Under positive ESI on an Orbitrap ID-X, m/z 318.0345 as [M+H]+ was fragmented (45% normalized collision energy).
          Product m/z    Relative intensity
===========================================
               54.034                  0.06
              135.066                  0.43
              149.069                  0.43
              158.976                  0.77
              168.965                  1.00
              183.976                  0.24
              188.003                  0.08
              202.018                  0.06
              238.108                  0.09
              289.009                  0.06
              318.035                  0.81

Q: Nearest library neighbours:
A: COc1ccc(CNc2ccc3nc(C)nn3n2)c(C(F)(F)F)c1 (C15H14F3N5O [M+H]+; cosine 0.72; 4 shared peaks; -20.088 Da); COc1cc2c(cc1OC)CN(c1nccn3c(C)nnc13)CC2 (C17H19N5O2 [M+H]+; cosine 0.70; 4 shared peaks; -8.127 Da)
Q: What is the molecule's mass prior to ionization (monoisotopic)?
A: 317.0276
Q: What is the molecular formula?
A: C13H12BrN5
Q: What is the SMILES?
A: Cc1nnc2ccc(NCc3ccc(Br)cc3)nn12
